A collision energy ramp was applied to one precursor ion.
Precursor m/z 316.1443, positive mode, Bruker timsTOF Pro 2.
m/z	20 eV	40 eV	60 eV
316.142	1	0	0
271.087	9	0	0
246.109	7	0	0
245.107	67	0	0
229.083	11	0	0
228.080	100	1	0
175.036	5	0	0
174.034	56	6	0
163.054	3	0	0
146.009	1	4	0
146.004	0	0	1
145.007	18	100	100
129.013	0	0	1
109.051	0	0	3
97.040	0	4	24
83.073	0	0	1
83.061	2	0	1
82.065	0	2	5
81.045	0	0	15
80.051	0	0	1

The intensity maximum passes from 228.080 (C9H14N3O2S+) at low energy to 145.007 (C4H5N2O2S+) at high energy.
- The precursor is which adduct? [M+H]+
- Give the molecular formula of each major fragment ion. 245.107 C9H17N4O2S+; 228.080 C9H14N3O2S+; 174.034 C5H8N3O2S+; 145.007 C4H5N2O2S+; 97.040 C4H5N2O+; 81.045 C4H5N2+
- What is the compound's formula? C12H21N5O3S
- Structure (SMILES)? CCNC(=O)NC1CCN(S(=O)(=O)c2cnn(C)c2)CC1
- Structure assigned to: 3-ethyl-1-{1-[(1-methyl-1H-pyrazol-4-yl)sulfonyl]piperidin-4-yl}urea
